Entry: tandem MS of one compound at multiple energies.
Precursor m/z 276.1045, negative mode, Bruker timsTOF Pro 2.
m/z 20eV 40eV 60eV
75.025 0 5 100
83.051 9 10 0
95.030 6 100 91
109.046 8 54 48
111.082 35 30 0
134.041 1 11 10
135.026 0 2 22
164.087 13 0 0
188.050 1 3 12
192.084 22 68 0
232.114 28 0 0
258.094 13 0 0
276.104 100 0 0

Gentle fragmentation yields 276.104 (C15H15FNO3-) as the main ion, while stronger fragmentation makes 75.025 (C6H3-) the main ion.
ADDUCT: [M-H]-
FRAGMENTS: 258.094 C15H13FNO2-, 232.114 C14H15FNO-, 192.084 C11H11FNO-, 164.087 C10H11FN-, 135.026 C8H4FO-, 134.041 C8H5FN-, 109.046 C7H6F-, 95.030 C6H4F-
FORMULA: C15H16FNO3
SMILES: O=C(O)C1CC1C(=O)N(Cc1cccc(F)c1)C1CC1
NAME: 2-{cyclopropyl[(3-fluorophenyl)methyl]carbamoyl}cyclopropane-1-carboxylic acid
